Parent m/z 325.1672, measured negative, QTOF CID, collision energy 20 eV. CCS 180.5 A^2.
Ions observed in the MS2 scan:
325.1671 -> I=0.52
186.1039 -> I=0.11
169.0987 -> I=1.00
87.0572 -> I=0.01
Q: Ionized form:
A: [M-H]-
Q: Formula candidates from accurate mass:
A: C18H22N4O2 (+0.6 ppm), C13H22F4N4O (+4.6 ppm), C15H28F2O3S (+5.4 ppm), C13H28FN2O4P (-8.0 ppm); 32 CHNOPSFCl formulas within 10 ppm
Q: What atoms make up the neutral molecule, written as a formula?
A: C18H22N4O2
Q: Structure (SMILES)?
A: CN(Cc1cc(-c2ccccc2)[nH]n1)C(=O)CN1CCCCC1=O
